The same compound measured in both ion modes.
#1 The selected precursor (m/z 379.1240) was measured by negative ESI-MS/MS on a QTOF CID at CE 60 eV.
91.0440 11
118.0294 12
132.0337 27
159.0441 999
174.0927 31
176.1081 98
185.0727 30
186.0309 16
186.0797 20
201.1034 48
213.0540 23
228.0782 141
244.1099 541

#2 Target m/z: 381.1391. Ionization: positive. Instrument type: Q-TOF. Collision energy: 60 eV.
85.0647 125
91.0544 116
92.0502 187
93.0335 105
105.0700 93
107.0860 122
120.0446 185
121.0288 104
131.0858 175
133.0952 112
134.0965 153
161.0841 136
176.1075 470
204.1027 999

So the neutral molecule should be 380.1313 from 379.1240 as [M-H]-; 380.1318 from 381.1391 as [M+H]+.
Formula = C20H20N4O2S
Fragments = from the [M-H]- precursor, 201.1034 C12H13N2O-; 176.1081 C11H14NO-; 174.0927 C11H12NO-
Smiles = CC(C)(C)C(=O)Nc1cccc(C(=O)Nc2nc(-c3ccccc3)ns2)c1
Name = 3-(2,2-dimethylpropanamido)-N-(3-phenyl-1,2,4-thiadiazol-5-yl)benzamide
